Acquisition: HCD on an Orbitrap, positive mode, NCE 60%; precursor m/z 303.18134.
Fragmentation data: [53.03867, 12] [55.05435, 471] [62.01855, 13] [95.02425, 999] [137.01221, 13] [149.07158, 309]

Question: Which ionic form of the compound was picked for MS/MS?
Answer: [M+H]+
Question: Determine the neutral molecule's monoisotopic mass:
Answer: 302.1743
Question: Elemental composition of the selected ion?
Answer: C16H23N4O2+
Question: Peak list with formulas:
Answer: 149.07158 C8H9N2O+; 95.02425 C4H3N2O+; 55.05435 C4H7+
Question: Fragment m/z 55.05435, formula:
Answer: C4H7+
Question: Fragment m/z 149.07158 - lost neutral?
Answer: C8H14N2O
Question: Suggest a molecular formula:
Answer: C16H22N4O2
Question: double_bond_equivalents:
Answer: 8
Question: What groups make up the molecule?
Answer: amide; lactam; piperidine; pyrazole
Question: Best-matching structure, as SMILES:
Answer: CN1CC2C(CCCN2C(=O)c2cnn(C3CCC3)c2)C1=O
